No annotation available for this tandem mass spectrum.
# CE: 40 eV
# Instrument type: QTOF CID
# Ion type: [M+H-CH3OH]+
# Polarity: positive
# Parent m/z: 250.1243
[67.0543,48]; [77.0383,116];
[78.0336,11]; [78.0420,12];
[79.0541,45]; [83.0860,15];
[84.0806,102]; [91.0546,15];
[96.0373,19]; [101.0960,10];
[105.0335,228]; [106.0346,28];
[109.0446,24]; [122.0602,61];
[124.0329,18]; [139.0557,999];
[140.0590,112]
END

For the [M+H-CH3OH]+ case the neutral comes to 250.1243 + 31.0189 = 281.1432 Da.
Note: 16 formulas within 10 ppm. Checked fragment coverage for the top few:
C8H20FN7OS -0.6 ppm, 92%
C15H20FNO3 +1.8 ppm, 92%
C10H21ClFN5O +4.9 ppm, 83%
C18H19NO2 +5.9 ppm, 89%
C8H17F2N7O2 +7.3 ppm, 81%
Fragment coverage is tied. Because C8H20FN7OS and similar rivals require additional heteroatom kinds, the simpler C15H20FNO3 is chosen (+1.8 ppm; RDBE 6).
Interpretation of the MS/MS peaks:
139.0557 C8H8FO+, loss of C6H9NO
122.0602 C7H8NO+, loss of C7H9FO
105.0335 C7H5O+, loss of C7H12FNO
84.0806 C5H10N+, loss of C9H7FO2
77.0383 C6H5+, loss of C8H12FNO2; phenyl
Which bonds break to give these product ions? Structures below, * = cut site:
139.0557 *Cc1ccc(OC)c(F)c1
122.0602 *CC(=O)NC1CCC1C*
105.0335 *c1ccc(OC)c(*)c1
84.0806 *CC1CCC1N*
Annotation: COCC1CCC1NC(=O)Cc1ccc(OC)c(F)c1, C15H20FNO3
